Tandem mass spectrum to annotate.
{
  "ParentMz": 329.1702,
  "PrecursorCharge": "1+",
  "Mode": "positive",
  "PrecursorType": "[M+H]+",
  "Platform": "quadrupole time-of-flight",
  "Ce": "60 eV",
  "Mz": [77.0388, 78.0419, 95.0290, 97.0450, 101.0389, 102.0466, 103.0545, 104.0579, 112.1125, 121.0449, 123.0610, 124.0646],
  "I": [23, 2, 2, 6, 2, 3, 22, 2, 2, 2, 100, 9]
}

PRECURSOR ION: C16H26FN2O2S+
FRAGMENTS: 123.0610 C8H8F+, 103.0545 C8H7+, 97.0450 C6H6F+, 77.0388 C6H5+
DIAGNOSTIC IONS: 77.0388 = phenyl
FORMULA: C16H25FN2O2S
RDBE: 5
SMILES: c1c(CNC2CCN(S(C)(=O)=O)CC2CC)ccc(F)c1C
NAME: 3-ethyl-N-[(4-fluoro-3-methylphenyl)methyl]-1-methanesulfonylpiperidin-4-amine
